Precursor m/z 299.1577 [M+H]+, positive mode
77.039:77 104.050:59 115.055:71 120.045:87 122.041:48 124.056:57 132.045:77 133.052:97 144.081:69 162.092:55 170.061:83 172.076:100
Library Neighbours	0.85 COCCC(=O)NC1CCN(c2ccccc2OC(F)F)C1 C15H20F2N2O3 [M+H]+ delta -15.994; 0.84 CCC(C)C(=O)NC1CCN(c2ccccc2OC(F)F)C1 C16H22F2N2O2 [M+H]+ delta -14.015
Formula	C15H20F2N2O2
Fragments	172.076 C11H10NO+, 144.081 C10H10N+, 133.052 C8H7NO+, 124.056 C7H7FN+, 104.050 C7H6N+
Smiles	CC(C)C(=O)NC1CCN(c2ccccc2OC(F)F)C1
Instrument	Bruker timsTOF Pro 2
Collision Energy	60 eV
Ccs	161.8
